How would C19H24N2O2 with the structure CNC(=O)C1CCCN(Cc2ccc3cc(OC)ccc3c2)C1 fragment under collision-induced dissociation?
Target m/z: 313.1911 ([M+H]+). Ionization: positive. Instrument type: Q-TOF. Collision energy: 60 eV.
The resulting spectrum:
115.0551	3	C9H7+
127.0548	3	C10H7+
128.0629	100	C10H8+
141.0706	4	C11H9+
156.0578	15	C11H8O+
171.0813	52	C12H11O+
Collision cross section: 179.8
